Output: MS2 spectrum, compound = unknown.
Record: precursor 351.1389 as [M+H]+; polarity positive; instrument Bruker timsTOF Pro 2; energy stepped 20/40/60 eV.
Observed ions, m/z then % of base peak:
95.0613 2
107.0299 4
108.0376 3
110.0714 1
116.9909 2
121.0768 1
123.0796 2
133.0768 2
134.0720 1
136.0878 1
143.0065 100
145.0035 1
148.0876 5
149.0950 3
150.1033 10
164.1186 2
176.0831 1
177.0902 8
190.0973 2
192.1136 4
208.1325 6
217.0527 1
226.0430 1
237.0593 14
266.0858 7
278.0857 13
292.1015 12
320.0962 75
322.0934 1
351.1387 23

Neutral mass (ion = [M+H]+): 351.1389 - 1.0073 = 350.1316 Da.
Taking C17H20ClFN4O from the 80 candidates at 10 ppm (+1.9 ppm error, RDBE 9).
Taking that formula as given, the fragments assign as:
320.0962 C16H16ClFN3O+, loss of methylamine (CH5N)
292.1015 C15H16ClFN3+, loss of C2H5NO
278.0857 C14H14ClFN3+, loss of C3H7NO
266.0858 C13H14ClFN3+, loss of C4H7NO
237.0593 C12H11ClFN2+, loss of C5H10N2O
208.1325 C10H16N4O+, loss of C7H5ClF
192.1136 C10H14N3O+, loss of C7H7ClFN
143.0065 C7H5ClF+, loss of C10H16N4O
107.0299 C7H4F+, loss of C10H17ClN4O
What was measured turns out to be CN1C(=O)CCC(NCc2cc(Cl)ccc2F)C1c1ccnn1C, i.e. C17H20ClFN4O.
